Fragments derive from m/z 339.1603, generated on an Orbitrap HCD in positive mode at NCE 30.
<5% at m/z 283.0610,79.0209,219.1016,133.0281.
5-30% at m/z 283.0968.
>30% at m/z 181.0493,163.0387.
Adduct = [M+H]+
Formula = C21H22O4
Smiles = c1cc(OC)c(CC=C(C)C)c(O)c1C(=O)C=Cc1ccc(O)cc1
Name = 4-Hydroxyderricin
